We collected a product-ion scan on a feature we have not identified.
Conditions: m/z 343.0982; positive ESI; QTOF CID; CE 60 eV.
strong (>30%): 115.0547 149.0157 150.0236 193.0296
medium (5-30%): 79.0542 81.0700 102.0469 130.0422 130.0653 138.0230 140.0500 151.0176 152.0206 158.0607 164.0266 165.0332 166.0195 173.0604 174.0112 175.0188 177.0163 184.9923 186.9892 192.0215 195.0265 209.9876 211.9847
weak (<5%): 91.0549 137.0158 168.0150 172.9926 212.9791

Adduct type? [M+H]+. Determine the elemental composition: C16H20Cl2N2O2. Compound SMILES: N(C(=O)N1CCc2c(Cl)cc(Cl)cc2C1)C1CCCOCC1.
